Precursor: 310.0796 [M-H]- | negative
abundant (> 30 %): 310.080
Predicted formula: C17H11F2N3O
MS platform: Orbitrap ID-X
Which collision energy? NCE 20%
